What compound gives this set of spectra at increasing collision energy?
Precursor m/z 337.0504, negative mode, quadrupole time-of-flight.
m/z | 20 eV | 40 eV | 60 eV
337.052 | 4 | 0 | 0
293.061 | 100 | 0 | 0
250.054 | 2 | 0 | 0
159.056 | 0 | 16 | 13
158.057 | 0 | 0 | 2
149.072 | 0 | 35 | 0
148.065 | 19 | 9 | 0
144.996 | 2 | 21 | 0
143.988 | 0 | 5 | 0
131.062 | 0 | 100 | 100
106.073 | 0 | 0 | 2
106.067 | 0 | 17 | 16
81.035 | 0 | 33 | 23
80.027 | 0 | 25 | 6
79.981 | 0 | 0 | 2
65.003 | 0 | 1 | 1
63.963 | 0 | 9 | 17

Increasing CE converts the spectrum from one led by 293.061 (C13H13N2O4S-) to one led by 131.062 (C8H7N2-).
Adduct	[M-H]-
Formula	C14H14N2O6S
Smiles	Cc1cccc(C(N)=O)c1NS(=O)(=O)c1cc(C(=O)O)oc1C
